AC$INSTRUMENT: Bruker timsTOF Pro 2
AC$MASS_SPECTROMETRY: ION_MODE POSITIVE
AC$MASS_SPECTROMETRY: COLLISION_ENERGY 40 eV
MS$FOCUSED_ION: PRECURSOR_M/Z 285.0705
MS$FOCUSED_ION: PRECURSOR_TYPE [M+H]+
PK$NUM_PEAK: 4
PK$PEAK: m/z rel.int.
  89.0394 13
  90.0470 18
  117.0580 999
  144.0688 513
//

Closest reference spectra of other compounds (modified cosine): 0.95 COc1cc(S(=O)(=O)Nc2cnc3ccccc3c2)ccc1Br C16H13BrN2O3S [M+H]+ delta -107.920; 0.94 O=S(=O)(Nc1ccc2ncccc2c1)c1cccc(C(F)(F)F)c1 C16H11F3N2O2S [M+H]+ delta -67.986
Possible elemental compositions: C15H12N2O2S (+4.5 ppm), C17H10F2O2 (-5.9 ppm), C12H10F2N2O4 (+8.3 ppm), C8H9FN8OS (+9.9 ppm); 48 CHNOPSFCl formulas within 10 ppm
Anyone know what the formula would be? C15H12N2O2S
Annotate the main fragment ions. 144.0688 C9H8N2+
Detected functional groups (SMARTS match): aniline nitrogen, sulfonamide, benzene ring, pyridine
What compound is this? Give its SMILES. O=S(=O)(Nc1ccc2ncccc2c1)c1ccccc1
